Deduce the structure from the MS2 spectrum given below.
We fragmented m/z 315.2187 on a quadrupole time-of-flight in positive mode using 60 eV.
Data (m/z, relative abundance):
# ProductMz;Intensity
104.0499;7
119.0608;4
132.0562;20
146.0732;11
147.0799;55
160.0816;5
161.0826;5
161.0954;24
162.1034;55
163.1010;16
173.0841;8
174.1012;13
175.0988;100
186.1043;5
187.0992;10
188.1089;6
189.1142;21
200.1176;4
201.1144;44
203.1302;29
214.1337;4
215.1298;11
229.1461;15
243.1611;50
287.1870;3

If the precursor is [M+H]+, then M = 315.2187 - 1.0073 = 314.2114 Da.
How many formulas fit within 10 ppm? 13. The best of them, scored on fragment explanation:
C15H27FN4O2 -1.2 ppm, 11%
C18H26N4O +2.4 ppm, 89%
C8H24F2N10O +3.7 ppm, 15%
C11H23FN10 +7.3 ppm, 39%
Consensus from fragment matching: C18H26N4O (+2.4 ppm error, RDBE 8).
Assigned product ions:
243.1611 C14H19N4+, loss of C4H8O
229.1461 C13H17N4+, loss of C5H10O
203.1302 C11H15N4+, loss of C7H12O
201.1144 C11H13N4+, loss of C7H14O
189.1142 C10H13N4+, loss of C8H14O
175.0988 C9H11N4+, loss of C9H16O
132.0562 C7H6N3+, loss of C11H21NO
Assigned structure Cc1nn(C)c2nccc(N3CCCC(OC4CCC4)CC3)c12; molecular formula C18H26N4O.
Because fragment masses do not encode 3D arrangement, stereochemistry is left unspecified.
